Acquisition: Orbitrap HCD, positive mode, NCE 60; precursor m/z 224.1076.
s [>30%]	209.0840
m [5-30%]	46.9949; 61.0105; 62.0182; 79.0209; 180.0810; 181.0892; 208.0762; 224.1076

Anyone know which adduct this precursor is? [M+H-H2O]+
Neutral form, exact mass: 241.1103
Formula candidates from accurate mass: C8H15N7S (-0.3 ppm), C9H21Cl2N3 (-1.5 ppm), C6H17FN5O2P (+2.1 ppm), C15H15NO2 (+2.5 ppm); 7 CHNOPSFCl formulas within 5 ppm
Formula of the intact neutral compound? C15H15NO2
For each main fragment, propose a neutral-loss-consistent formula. 209.0840 C14H11NO+; 208.0762 C14H10NO+; 181.0892 C13H11N+; 180.0810 C13H10N+
Which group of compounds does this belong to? Benzenoids > Benzene and substituted derivatives > Benzoic acids and derivatives
Top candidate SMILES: Cc1cccc(Nc2ccccc2C(=O)O)c1C
Name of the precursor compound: mefenamic acid
